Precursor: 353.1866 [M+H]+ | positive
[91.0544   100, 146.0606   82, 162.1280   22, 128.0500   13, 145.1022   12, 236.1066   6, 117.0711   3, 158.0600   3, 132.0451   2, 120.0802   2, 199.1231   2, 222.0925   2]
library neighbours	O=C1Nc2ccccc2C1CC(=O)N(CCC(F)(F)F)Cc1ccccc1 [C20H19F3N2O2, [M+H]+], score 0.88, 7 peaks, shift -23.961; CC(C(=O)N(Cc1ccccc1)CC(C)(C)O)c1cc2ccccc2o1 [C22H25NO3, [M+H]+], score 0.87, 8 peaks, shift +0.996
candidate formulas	C16H27F3N2OS (-0.8 ppm), C21H24N2O3 (+1.8 ppm), C13H25F5N2O3 (+2.2 ppm), C18H28N2O3S (-7.8 ppm); 50 CHNOPSFCl formulas within 10 ppm
formula	C21H24N2O3
diagnostic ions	91.0544 = benzyl/tropylium
rdbe	11
smiles	CC(C)(O)CN(Cc1ccccc1)C(=O)CC1C(=O)Nc2ccccc21
name	N-benzyl-N-(2-hydroxy-2-methylpropyl)-2-(2-oxo-2,3-dihydro-1H-indol-3-yl)acetamide
instrument	Bruker timsTOF Pro 2
collision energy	40 eV
ccs	184.2
